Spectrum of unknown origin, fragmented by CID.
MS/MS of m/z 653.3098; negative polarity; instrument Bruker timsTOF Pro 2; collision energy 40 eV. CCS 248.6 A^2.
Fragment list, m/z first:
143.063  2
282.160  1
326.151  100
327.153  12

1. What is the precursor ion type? [2M-H]-
2. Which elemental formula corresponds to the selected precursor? C36H41N6O6-
3. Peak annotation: 326.151 C18H20N3O3-
4. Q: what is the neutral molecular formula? C18H21N3O3
5. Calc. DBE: 10
6. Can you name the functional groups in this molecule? carboxylic acid, amide, benzene ring, piperidine, imidazole
7. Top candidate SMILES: n1(-c2ccccc2)cncc1C(=O)N1CCCC(CCC(=O)O)C1
8. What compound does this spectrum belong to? 3-[1-(1-phenyl-1H-imidazole-5-carbonyl)piperidin-3-yl]propanoic acid
